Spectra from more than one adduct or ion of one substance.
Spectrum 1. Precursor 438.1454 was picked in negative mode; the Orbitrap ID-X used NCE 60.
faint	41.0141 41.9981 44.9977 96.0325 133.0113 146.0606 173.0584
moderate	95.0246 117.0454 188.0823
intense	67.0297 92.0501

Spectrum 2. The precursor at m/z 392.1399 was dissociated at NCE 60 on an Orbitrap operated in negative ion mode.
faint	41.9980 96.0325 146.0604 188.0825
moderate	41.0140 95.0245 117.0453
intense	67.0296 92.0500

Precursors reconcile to 393.1472 from 438.1454 as [M+HCOO]-; 393.1472 from 392.1399 as [M-H]-.
- Predicted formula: C17H23N5O4S
- Top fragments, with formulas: from the [M-H]- precursor, 117.0453 C7H5N2-, 95.0245 C4H3N2O-, 92.0500 C6H6N-, 67.0296 C3H3N2-, 41.0140 CHN2-
- Canonical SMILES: N1C(C(=O)NCCN2CCS(=O)(=O)CC2)=NC(C)C(=O)N1c1ccccc1
